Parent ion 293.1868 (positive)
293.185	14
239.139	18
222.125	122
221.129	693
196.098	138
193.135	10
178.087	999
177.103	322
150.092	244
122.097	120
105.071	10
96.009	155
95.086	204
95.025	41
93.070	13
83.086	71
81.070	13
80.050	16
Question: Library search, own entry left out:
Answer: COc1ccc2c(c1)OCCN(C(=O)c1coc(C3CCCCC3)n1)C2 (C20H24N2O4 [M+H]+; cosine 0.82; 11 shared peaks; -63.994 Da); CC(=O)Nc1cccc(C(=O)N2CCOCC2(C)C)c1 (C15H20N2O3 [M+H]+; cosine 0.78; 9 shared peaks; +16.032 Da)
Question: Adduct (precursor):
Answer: [M+H]+
Question: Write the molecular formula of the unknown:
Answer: C16H24N2O3
Question: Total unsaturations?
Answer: 6
Question: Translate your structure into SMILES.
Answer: CC1CCOCCN1C(=O)c1coc(C2CCCCC2)n1
Question: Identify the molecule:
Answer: 4-(2-cyclohexyl-1,3-oxazole-4-carbonyl)-5-methyl-1,4-oxazepane
Question: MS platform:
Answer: Bruker timsTOF Pro 2
Question: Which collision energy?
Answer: 40 eV
Question: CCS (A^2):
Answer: 173.1
